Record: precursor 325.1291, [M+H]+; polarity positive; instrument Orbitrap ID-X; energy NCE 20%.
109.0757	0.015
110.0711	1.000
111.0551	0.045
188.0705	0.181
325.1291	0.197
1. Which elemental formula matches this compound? C17H16N4O3
2. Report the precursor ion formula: C17H17N4O3+
3. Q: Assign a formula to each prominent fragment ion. 188.0705 C11H10NO2+; 110.0711 C5H8N3+
4. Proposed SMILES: Cc1ccc2c(c1)C(=O)N(C(C)C(=O)Nc1ccnc(C)n1)C2=O
